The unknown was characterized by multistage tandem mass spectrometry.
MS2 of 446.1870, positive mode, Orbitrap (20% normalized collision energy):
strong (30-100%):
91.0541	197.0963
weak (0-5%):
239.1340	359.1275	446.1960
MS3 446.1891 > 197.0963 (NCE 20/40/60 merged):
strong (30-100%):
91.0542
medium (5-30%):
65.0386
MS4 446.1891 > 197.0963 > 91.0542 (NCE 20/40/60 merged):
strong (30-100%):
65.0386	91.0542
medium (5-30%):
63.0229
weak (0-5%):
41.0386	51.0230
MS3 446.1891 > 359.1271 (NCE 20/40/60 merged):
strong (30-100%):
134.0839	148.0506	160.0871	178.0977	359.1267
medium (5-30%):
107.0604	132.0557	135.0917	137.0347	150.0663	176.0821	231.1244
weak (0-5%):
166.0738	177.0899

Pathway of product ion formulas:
C26H25FN3O3+ -(C12H12FN3O2)-> C14H13O+ -(C7H6O)-> C7H7+
Question: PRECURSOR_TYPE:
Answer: [M+H]+
Question: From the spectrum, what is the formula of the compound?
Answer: C26H24FN3O3
Question: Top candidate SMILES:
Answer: O=C(O)c1cnc(CN(Cc2ccc(F)cc2)Cc2ccc(OCc3ccccc3)cc2)[nH]1
